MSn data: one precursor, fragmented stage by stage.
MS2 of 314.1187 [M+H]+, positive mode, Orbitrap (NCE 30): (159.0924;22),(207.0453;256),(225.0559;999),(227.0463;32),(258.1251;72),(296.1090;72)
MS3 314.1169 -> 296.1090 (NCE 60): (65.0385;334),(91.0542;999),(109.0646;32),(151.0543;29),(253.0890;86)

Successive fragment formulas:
C21H16NO2+ -(H2O)-> C21H14NO+
MolecularFormula: C21H15NO2. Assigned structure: Cc1cccc(NC(=O)c2cccc3c2C(=O)c2ccccc2-3)c1. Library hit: N-(3-methylphenyl)-9-oxo-9H-fluorene-1-carboxamide.
